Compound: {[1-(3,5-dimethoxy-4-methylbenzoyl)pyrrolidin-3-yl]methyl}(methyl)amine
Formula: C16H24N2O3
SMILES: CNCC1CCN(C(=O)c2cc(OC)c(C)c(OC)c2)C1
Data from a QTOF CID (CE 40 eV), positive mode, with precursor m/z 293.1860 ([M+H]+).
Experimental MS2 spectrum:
{77.040, 5} C6H5+
{91.055, 36} C7H7+
{93.071, 8} C7H9+
{108.057, 8} C7H8O+
{121.029, 3}
{121.066, 3} C8H9O+
{123.081, 33} C8H11O+
{136.053, 20} C8H8O2+
{151.076, 43} C9H11O2+
{179.071, 100} C10H11O3+
Ion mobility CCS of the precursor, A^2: 174.0
